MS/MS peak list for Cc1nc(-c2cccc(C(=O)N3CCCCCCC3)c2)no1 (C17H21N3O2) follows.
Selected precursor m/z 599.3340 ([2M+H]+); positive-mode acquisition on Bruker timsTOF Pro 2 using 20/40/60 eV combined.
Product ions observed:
145.040 | 2 [C8H5N2O+]
187.051 | 16 [C10H7N2O2+]
258.161 | 13 [C15H20N3O+]
300.171 | 100 [C17H22N3O2+]
